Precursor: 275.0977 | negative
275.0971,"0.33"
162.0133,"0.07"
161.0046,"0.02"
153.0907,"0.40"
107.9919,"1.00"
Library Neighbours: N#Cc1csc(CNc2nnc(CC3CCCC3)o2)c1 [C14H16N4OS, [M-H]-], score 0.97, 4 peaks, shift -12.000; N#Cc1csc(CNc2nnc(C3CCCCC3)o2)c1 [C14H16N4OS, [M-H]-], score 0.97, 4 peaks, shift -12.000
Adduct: [M-H]-
Formula: C13H16N4OS
Rdbe: 8
Groups: nitrile, thiophene
Smiles: CC(C)(C)Cc1nnc(NCc2cc(C#N)cs2)o1
Instrument: Bruker timsTOF Pro 2
Collision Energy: 20 eV
Ccs: 172.3
